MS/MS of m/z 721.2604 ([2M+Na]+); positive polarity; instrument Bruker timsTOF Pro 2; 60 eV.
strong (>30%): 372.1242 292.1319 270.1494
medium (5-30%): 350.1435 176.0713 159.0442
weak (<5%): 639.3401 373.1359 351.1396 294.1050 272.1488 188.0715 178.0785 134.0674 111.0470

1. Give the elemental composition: C18H23NO4S
2. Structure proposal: Cc1cccc2oc(C(=O)NCC3(S(C)(=O)=O)CCCCC3)cc12
